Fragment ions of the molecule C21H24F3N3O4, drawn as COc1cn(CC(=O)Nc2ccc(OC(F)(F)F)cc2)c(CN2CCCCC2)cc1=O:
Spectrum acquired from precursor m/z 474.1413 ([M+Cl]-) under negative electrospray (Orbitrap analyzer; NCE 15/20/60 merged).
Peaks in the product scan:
strong (>30%): 206.106 221.130 [C12H17N2O2-] 246.101 438.165 [C21H23F3N3O4-]
medium (5-30%): 84.990 [CF3O-] 122.024 [C6H4NO2-] 138.056 [C7H8NO2-] 162.019 [C8H4NO3-] 176.033 [C7H5F3NO-] 261.125 [C14H17N2O3-] 474.143
weak (<5%): 136.040 [C7H6NO2-] 177.043 220.121 235.145 [C13H19N2O2-]
